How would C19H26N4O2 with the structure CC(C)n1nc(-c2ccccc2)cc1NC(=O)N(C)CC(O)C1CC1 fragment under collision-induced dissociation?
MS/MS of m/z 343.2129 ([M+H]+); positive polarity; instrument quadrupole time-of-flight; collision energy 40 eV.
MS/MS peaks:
<pre>
> '98.097','13' = C6H12N+
> '160.088','3' = C9H10N3+
> '186.067','100' = C10H8N3O+
> '228.114','6' = C13H14N3O+
</pre>
CCS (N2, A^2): 190.8
